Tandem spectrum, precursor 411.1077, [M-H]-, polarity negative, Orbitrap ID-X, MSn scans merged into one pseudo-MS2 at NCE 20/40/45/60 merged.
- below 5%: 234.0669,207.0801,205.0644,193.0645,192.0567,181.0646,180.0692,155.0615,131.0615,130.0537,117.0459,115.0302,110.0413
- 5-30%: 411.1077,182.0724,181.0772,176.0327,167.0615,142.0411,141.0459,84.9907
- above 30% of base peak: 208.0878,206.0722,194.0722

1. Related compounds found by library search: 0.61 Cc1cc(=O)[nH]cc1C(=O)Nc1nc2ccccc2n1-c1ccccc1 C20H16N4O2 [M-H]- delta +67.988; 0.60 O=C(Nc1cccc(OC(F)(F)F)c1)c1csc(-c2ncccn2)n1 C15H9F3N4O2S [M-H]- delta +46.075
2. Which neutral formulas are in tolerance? C21H15F3N4O2 (+0.6 ppm), C14H15F3N10S (-1.0 ppm), C18H16F4N4O3 (-2.1 ppm); 115 CHNOPSFCl formulas within 5 ppm
3. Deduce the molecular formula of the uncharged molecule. C21H15F3N4O2
4. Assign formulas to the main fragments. 208.0878 C13H10N3-; 206.0722 C13H8N3-; 194.0722 C12H8N3-; 142.0411 C8H4N3-; 84.9907 CF3O-
5. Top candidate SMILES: c12ccccc1nc(-c1ccccn1)n2CC(=O)Nc1ccc(OC(F)(F)F)cc1
